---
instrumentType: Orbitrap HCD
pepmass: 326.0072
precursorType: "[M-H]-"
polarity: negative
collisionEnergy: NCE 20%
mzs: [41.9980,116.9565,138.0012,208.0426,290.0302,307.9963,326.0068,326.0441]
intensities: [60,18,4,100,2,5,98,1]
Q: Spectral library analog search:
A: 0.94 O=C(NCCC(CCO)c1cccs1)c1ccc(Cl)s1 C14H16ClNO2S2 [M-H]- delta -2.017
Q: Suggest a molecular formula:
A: C14H14ClNO2S2
Q: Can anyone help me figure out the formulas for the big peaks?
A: 208.0426 C10H10NO2S-, 116.9565 C4H2ClS-, 41.9980 CNO-
Q: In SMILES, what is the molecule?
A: O=C(NCC1(O)CCCc2sccc21)c1ccc(Cl)s1
